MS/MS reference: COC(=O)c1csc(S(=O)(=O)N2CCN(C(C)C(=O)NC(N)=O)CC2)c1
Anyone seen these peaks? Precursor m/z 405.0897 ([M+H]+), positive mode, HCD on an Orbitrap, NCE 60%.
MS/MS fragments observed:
STRONG, >30% | 97.0756 [C5H9N2+],58.0648 [C3H8N+],113.1069 [C6H13N2+],70.0647 [C4H8N+],111.0912 [C6H11N2+],84.0678 [C4H8N2+],84.0803 [C5H10N+]
MEDIUM, 5-30% | 112.0990 [C6H12N2+],317.0625 [C12H17N2O4S2+],68.0491 [C4H6N+],69.0569 [C4H7N+],56.0492 [C3H6N+],83.0600 [C4H7N2+],57.0570 [C3H7N+],99.0913 [C5H11N2+],83.0725 [C5H9N+],82.0647 [C5H8N+],85.0882 [C5H11N+],42.0336 [C2H4N+]
WEAK, <5% | 71.0725 [C4H9N+]
